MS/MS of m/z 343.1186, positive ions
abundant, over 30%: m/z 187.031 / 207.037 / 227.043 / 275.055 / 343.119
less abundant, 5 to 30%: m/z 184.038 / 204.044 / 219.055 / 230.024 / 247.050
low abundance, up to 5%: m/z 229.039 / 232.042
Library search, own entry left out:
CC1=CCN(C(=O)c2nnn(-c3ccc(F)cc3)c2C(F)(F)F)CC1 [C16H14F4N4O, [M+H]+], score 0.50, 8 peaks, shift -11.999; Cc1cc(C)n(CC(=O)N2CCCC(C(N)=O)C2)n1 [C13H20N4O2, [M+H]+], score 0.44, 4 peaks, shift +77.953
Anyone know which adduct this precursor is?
[M+H]+
Exact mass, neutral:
342.1104
What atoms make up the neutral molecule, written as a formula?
C15H14F4N4O
SMILES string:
O=C(NC1CCCC1)c1nnn(-c2ccccc2F)c1C(F)(F)F
Name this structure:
N-cyclopentyl-1-(2-fluorophenyl)-5-(trifluoromethyl)-1H-1,2,3-triazole-4-carboxamide
Instrument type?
Bruker timsTOF Pro 2
Energy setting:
20 eV
Collision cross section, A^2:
169.8
